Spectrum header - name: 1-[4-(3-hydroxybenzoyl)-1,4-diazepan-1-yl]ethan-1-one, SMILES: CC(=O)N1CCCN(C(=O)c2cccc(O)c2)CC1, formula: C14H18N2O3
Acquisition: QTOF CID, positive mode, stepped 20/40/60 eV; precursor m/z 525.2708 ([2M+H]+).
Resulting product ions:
{"mz": [263.140, 221.129, 178.087, 121.029, 93.034],
 "I": [999, 162, 27, 659, 55]}
